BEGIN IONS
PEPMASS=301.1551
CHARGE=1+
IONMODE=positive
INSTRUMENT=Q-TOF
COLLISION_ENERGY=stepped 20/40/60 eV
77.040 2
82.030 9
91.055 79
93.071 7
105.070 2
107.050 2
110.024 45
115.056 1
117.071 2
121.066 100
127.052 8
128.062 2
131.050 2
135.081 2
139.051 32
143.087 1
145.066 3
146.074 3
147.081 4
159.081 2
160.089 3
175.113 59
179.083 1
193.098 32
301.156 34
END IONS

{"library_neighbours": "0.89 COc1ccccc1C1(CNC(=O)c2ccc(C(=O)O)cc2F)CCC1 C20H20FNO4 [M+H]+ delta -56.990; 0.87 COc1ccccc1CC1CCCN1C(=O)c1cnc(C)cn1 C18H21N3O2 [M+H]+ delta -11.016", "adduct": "[M+H]+", "formula": "C17H20N2O3", "diagnostic_ions": "91.055 = benzyl/tropylium", "rdbe": "9", "smiles": "COc1ccccc1CC1CCCN1C(=O)c1cc(C)no1"}
